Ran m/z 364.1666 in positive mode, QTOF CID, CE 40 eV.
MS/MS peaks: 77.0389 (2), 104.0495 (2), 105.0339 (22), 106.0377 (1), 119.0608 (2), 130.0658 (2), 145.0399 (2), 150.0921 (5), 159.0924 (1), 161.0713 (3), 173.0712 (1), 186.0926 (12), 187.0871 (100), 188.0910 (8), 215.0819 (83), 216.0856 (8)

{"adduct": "[M+H]+", "formula": "C21H21N3O3", "smiles": "c12cccc(O)c1N(C(=O)CCCc1nnc(-c3ccccc3)o1)CCC2", "name": "1-(8-hydroxy-1,2,3,4-tetrahydroquinolin-1-yl)-4-(5-phenyl-1,3,4-oxadiazol-2-yl)butan-1-one"}
